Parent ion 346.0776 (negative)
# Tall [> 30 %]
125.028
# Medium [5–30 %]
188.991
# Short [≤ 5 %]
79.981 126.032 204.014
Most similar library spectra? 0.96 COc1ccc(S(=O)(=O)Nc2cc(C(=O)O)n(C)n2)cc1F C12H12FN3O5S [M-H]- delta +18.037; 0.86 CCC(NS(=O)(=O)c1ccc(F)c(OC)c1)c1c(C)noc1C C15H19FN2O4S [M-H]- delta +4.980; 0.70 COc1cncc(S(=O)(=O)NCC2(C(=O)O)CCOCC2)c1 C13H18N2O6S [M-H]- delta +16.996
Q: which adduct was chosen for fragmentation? [M-H]-
What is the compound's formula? C14H18FNO6S
Which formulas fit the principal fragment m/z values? 204.014 C7H7FNO3S-, 188.991 C6H4FNO3S-
Index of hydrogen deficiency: 6
Please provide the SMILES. COc1ccc(S(=O)(=O)NCC2(C(=O)O)CCOCC2)cc1F
Which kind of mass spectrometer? Bruker timsTOF Pro 2
Which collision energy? 60 eV
CCS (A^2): 174.4
